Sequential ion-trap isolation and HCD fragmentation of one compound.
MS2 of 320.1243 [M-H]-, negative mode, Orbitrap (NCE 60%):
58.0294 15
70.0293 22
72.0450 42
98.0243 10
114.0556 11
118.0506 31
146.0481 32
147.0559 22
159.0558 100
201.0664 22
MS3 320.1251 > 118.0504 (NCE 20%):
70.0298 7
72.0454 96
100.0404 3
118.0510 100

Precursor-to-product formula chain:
C15H18N3O5- -(C11H10N2O2)-> C4H8NO3-
1. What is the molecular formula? C15H19N3O5
2. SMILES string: CC(O)(CNC(=O)CCCc1ccc2[nH]c(=O)[nH]c2c1)C(=O)O
